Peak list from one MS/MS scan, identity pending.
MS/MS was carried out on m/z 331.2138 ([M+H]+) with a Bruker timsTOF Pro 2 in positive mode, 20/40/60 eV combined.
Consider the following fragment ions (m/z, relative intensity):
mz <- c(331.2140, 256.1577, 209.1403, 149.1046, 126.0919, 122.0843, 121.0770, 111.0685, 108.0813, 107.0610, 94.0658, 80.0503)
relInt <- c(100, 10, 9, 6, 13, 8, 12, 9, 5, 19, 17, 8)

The [M+H]+ assignment implies a neutral mass of 331.2138 - 1.0073 = 330.2065 Da.
Formula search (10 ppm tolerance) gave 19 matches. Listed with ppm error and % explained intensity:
C15H27FN4O3 -0.6 ppm, 100%
C18H26N4O2 +2.9 ppm, 100%
C11H23FN10O +7.5 ppm, 95%
Rather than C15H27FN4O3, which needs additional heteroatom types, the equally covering C18H26N4O2 is selected (+2.9 ppm, RDBE 8).
Can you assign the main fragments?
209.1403 C10H17N4O+, loss of C8H10O
126.0919 C7H12NO+, loss of C11H15N3O
122.0843 C7H10N2+, loss of C11H17N2O2
121.0770 C7H9N2+, loss of C11H18N2O2
108.0813 C7H10N+, loss of C11H17N3O2
107.0610 C6H7N2+, loss of C12H20N2O2
94.0658 C6H8N+, loss of C12H19N3O2
80.0503 C5H6N+, loss of C13H21N3O2
Formula C18H26N4O2 - structure COC1CN(CCOc2cc(C)ccc2C)CC1c1cn(C)nn1.
